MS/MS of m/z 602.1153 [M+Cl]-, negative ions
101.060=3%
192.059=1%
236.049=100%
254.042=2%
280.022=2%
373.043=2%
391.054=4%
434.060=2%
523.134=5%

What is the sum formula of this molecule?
C23H29N5O8S2
Calculate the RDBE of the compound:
12
So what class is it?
Organoheterocyclic compounds > Lactams > Beta lactams
What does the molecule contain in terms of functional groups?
ester; amide; lactam; carbamate; thioether; thiazole
Common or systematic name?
Cefcapene pivoxil
2D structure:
CCC=C(C(=O)NC1C(=O)N2C(C(=O)OCOC(=O)C(C)(C)C)=C(COC(N)=O)CSC12)c1csc(N)n1
Instrument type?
Orbitrap ID-X
Which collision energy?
NCE 20%
